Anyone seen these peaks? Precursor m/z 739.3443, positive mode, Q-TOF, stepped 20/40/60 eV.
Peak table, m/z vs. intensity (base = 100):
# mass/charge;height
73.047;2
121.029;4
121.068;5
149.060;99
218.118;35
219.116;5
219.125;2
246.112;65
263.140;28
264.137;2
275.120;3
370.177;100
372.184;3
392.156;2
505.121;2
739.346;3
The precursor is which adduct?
[2M+H]+
Give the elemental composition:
C20H23N3O4
Identify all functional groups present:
amide, benzene ring, pyridine, pyrrolidine
In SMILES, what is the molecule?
CCOc1ccccc1C(=O)N1CCCC1C(=O)NCc1ccc(O)nc1
